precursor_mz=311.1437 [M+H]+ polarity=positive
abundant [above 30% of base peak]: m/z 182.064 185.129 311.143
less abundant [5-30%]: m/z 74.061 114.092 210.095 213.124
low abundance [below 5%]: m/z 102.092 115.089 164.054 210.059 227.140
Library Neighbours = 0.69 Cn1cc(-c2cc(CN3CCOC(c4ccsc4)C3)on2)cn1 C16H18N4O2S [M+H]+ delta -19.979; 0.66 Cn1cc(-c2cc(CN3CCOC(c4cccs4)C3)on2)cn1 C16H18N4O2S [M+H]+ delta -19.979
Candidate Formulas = C12H20F6O2 (-1.1 ppm), C15H22N2O3S (+4.2 ppm), C13H24F2N2S2 (+4.9 ppm); 38 CHNOPSFCl formulas within 10 ppm
Formula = C15H22N2O3S
Rdbe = 6
Groups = amide; tertiary amine; morpholine; thiophene
Smiles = O=C(CN1CCOC(c2cccs2)C1)NCC1CCCO1
Instrument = Bruker timsTOF Pro 2
Collision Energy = 20 eV
Ccs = 179.6
